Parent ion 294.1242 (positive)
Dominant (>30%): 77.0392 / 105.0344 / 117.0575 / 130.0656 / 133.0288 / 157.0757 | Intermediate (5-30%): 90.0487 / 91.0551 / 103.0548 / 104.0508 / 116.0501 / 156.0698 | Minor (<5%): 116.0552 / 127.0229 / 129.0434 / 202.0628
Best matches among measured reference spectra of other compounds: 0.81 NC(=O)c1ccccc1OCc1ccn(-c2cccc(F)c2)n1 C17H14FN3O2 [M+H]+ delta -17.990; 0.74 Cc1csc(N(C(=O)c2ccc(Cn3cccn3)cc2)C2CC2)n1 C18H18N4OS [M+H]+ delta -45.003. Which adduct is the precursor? [M+H]+. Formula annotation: C17H15N3O2. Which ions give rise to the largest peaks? 157.0757 C10H9N2+, 105.0344 C7H5O+, 77.0392 C6H5+. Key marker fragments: 105.0344 = benzoyl; 77.0392 = phenyl. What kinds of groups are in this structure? amide; benzene ring; pyrazole. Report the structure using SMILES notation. NC(=O)c1ccccc1OCc1ccn(-c2ccccc2)n1. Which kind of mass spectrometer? Bruker timsTOF Pro 2. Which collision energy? 60 eV. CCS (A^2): 166.4.
